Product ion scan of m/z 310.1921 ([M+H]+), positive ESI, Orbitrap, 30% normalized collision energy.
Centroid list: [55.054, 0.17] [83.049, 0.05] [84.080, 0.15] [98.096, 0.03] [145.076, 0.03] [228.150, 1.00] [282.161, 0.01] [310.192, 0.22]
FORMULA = C19H23N3O
SMILES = N1(C(=O)C2CCC2)CCC(c2cnn(-c3ccccc3)c2)CC1
NAME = 1-CYCLOBUTANECARBONYL-4-(1-PHENYL-1H-PYRAZOL-4-YL)PIPERIDINE
